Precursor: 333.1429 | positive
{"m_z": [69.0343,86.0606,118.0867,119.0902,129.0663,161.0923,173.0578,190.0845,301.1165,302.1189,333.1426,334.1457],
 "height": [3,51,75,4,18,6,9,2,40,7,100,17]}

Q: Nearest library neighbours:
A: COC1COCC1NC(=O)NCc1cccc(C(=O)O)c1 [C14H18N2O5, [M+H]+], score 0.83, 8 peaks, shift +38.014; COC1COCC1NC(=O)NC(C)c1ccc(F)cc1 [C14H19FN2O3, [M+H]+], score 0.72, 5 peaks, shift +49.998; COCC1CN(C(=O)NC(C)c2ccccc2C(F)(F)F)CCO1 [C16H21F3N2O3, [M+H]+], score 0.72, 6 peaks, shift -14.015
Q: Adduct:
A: [M+H]+
Q: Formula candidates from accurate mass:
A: C15H19F3N2O3 (+2.5 ppm), C15H22F2N2O2S (-4.2 ppm), C17H20N2O5 (-4.8 ppm), C17H26ClFOS (-6.2 ppm); 63 CHNOPSFCl formulas within 10 ppm
Q: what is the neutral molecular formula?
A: C15H19F3N2O3
Q: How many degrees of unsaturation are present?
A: 6
Q: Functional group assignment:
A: methoxy; urea; benzene ring; trifluoromethyl
Q: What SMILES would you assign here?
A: COC1COCC1NC(=O)NC(C)(c1ccccc1)C(F)(F)F
Q: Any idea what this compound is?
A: rac-3-[(3R,4S)-4-methoxyoxolan-3-yl]-1-(1,1,1-trifluoro-2-phenylpropan-2-yl)urea
Q: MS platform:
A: Bruker timsTOF Pro 2
Q: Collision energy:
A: 20 eV
Q: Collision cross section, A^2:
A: 165.4
